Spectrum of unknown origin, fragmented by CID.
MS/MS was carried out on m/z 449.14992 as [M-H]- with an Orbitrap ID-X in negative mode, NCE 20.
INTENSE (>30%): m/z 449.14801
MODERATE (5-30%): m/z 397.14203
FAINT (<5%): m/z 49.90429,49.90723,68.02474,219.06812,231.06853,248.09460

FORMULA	C23H23ClN6O2
SMILES	COc1ccc(-n2nccn2)c(C(=O)N2CCCC2(C)c2nc3c(C)c(Cl)ccc3[nH]2)c1
NAME	Nemorexant
